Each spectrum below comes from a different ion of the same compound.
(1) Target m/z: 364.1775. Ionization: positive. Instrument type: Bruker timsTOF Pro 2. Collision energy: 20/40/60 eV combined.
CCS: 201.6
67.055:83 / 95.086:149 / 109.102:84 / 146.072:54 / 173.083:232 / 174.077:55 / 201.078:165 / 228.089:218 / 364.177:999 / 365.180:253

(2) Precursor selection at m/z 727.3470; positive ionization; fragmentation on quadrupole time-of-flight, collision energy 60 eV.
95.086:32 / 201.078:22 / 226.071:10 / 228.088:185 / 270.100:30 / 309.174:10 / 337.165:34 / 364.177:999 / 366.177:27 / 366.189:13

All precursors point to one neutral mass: 363.1702 from 364.1775 as [M+H]+; 363.1699 from 727.3470 as [2M+H]+.
- Which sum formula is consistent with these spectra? C20H21N5O2
- Which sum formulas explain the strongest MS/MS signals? from the [2M+H]+ precursor, 364.177 C20H22N5O2+; 270.100 C13H12N5O2+; 228.088 C11H10N5O+; 95.086 C7H11+
- SMILES: O=C(CC1CC2CCC1C2)Nc1ccc(-n2ncc3c(=O)[nH]cnc32)cc1
